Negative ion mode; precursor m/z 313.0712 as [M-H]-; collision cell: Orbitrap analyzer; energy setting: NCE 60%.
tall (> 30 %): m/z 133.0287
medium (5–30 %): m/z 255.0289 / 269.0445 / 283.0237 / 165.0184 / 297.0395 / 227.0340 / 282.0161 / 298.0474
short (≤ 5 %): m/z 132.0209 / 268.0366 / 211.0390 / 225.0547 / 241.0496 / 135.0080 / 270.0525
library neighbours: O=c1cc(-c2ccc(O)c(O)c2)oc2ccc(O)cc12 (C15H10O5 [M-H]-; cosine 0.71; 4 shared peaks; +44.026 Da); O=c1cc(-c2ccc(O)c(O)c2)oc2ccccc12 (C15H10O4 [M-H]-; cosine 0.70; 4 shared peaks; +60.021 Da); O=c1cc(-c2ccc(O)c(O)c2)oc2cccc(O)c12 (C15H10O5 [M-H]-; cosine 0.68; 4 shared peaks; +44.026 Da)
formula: C17H14O6
precursor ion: C17H13O6-
smiles: COc1cc(OC)c2c(=O)cc(-c3ccc(O)c(O)c3)oc2c1
name: 5,7-Dimethoxyluteolin
